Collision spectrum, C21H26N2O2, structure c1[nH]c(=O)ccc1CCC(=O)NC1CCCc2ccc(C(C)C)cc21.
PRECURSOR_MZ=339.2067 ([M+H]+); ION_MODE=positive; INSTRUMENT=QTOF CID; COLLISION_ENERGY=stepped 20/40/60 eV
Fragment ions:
80.049 4 C5H6N+
91.054 19 C7H7+
104.050 4 C7H6N+
108.045 28 C6H6NO+
116.062 5 C9H8+
117.070 7 C9H9+
122.060 4 C7H8NO+
129.070 9 C10H9+
131.086 94 C10H11+
132.045 3 C8H6NO+
149.071 5 C8H9N2O+
150.056 8 C8H8NO2+
167.082 32 C8H11N2O2+
173.133 62 C13H17+
339.207 100 C21H27N2O2+
Ion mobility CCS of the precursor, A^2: 180.5
